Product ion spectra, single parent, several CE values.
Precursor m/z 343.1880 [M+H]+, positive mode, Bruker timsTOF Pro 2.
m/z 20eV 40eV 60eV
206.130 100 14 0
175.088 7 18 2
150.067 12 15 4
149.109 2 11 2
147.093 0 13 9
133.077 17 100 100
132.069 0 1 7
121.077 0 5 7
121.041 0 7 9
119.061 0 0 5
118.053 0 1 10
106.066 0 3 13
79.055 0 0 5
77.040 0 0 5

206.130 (C11H16N3O+) dominates at low energy and 133.077 (C8H9N2+) at high energy.
{"fragments": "206.130 C11H16N3O+; 175.088 C10H11N2O+; 150.067 C7H8N3O+; 149.109 C9H13N2+; 147.093 C9H11N2+; 133.077 C8H9N2+; 106.066 C7H8N+", "formula": "C17H22N6O2", "smiles": "c1c(C2C(CNC(=O)c3ccc(C)nn3)CCC(=O)N2C)cnn1C"}
